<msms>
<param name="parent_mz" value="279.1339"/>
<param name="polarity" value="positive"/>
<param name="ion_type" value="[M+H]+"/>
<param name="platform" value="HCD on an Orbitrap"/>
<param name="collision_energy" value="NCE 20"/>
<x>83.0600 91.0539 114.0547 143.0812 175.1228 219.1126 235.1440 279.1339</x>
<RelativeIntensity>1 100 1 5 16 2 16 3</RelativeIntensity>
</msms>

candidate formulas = C14H18N2O4 (-0.1 ppm), C9H19ClN6O2 (+3.0 ppm), C9H18F4N2O3 (+4.6 ppm), C15H14N6 (-4.9 ppm); 10 CHNOPSFCl formulas within 5 ppm
formula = C14H18N2O4
fragments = 235.1440 C13H19N2O2+; 175.1228 C11H15N2+; 91.0539 C7H7+
neutral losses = CO2 (carbon dioxide) to 235.1440
diagnostic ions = 91.0539 = benzyl/tropylium
smiles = c1cccc(COC(=O)N2CCNCC2C(=O)OC)c1
